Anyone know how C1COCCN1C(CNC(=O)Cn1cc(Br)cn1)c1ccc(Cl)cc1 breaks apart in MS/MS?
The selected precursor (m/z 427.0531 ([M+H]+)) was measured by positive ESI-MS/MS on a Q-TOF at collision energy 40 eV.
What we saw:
[342.985,5]
[341.986,8]
[340.000,5]
[339.979,8]
[177.029,6]
[176.025,5]
[168.034,7]
[166.046,6]
[166.041,29]
[158.956,100]
[154.043,25]
[154.040,6]
[131.072,5]
[88.076,9]
Ion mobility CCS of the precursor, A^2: 193.3
